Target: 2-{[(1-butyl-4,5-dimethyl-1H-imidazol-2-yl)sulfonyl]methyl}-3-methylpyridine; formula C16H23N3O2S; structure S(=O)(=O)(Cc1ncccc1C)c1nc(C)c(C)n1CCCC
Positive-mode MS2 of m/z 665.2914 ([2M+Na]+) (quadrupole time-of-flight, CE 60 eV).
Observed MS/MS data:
m/z          相対強度         帰属
175.122      0.10
223.088      0.08         C9H16N2NaOS+
344.140      1.00         C16H23N3NaO2S+
